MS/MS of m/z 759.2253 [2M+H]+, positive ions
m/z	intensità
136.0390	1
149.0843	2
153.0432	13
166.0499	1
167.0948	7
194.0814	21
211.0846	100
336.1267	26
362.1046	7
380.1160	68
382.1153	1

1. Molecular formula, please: C18H21NO6S
2. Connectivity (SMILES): CCc1ccc(S(=O)(=O)Nc2ccc(C(=O)O)cc2OCCCO)cc1
3. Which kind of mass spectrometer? Bruker timsTOF Pro 2
4. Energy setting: 20/40/60 eV combined
5. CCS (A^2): 268.2
